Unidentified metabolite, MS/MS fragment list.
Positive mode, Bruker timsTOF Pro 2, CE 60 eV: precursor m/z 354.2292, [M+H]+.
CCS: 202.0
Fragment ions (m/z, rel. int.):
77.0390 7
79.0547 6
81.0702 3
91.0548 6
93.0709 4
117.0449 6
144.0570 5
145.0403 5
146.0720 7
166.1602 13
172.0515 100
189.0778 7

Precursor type [M+H]+; M(neutral) = 354.2292 - 1.0073 = 353.2219 Da.
Formula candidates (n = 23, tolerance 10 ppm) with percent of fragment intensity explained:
C12H29ClFN9 +0.2 ppm, 76%
C20H27N5O +1.0 ppm, 100%
C17H28FN5O2 -2.2 ppm, 33%
C15H27F4N5 +4.7 ppm, 79%
Highest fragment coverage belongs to C20H27N5O, which deviates by +1.0 ppm and has RDBE 10.
Working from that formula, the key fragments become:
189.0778 C9H9N4O+, loss of C11H19N
172.0515 C9H6N3O+, loss of C11H22N2
166.1602 C11H20N+, loss of C9H8N4O
146.0720 C8H8N3+, loss of C12H20N2O
77.0390 C6H5+, loss of C14H23N5O
Conclusion: N-{3-methyl-3-azaspiro[5.5]undecan-9-yl}-1-(pyridin-3-yl)-1H-pyrazole-4-carboxamide, C20H27N5O, CN1CCC2(CCC(NC(=O)c3cnn(-c4cccnc4)c3)CC2)CC1.
